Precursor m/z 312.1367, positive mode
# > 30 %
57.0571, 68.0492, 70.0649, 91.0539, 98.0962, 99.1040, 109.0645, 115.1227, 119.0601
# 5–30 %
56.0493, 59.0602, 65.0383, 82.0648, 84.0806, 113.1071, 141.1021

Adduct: [M+H]+
Neutral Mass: 311.1304
Formula: C14H21N3O3S
Precursor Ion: C14H22N3O3S+
Fragments: 115.1227 C6H15N2+; 99.1040 C6H13N+; 98.0962 C6H12N+; 91.0539 C7H7+; 70.0649 C4H8N+
Class: Benzenoids > Benzene and substituted derivatives > Benzenesulfonamides
Smiles: Cc1ccc(S(=O)(=O)NC(=O)NN2CCCCCC2)cc1
Name: tolazamide
Instrument: Orbitrap ID-X
Collision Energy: NCE 60
